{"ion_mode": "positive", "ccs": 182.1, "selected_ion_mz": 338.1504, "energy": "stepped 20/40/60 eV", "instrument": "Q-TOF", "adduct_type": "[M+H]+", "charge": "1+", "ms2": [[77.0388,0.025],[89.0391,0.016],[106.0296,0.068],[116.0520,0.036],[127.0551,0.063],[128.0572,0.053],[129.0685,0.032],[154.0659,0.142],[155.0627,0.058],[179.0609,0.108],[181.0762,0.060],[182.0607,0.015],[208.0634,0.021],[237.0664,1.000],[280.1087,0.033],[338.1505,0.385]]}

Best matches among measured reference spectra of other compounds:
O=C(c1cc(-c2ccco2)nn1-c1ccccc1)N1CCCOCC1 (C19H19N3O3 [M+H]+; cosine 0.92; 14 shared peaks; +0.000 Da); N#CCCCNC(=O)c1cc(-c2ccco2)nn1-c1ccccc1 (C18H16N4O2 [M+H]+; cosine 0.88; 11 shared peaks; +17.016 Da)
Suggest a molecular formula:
C19H19N3O3
Identify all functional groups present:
amide, benzene ring, morpholine, furan, pyrazole
Which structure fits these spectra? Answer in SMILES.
CC1CN(C(=O)c2cc(-c3ccco3)nn2-c2ccccc2)CCO1
